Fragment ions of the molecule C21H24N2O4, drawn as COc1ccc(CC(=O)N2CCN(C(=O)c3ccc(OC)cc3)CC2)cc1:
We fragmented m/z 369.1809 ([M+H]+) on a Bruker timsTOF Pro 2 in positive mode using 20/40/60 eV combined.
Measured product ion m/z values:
large (30-100%): [135.045 [C8H7O2+]]
medium (5-30%): [77.039 [C6H5+],107.049 [C7H7O+],121.065 [C8H9O+]]
small (0-5%): [92.026 [C6H4O+],221.129 [C12H17N2O2+],369.181 [C21H25N2O4+]]
Ion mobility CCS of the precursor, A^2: 191.0
